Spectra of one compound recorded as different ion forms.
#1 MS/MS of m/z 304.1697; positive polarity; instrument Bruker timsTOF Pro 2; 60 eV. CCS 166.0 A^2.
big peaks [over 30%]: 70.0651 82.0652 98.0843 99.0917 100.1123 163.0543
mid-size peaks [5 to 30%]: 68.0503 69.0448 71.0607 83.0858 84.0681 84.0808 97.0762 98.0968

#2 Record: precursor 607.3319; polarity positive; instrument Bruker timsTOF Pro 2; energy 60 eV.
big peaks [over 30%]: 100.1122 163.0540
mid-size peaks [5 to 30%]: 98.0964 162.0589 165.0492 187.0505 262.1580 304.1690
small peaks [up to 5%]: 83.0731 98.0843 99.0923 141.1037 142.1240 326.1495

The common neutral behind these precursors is 303.1624 from 304.1697 as [M+H]+, 303.1623 from 607.3319 as [2M+H]+.
Q: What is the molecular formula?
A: C13H25N3O3S
Q: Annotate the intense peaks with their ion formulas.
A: from the [2M+H]+ precursor, 304.1690 C13H26N3O3S+, 262.1580 C11H24N3O2S+, 162.0589 C6H12NO2S+, 100.1122 C6H14N+, 98.0964 C6H12N+
Q: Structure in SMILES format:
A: C1CN(C(C)=O)CCCN1S(=O)(=O)N1CCCC(C)C1
Q: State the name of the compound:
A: 1-{4-[(3-methylpiperidin-1-yl)sulfonyl]-1,4-diazepan-1-yl}ethan-1-one
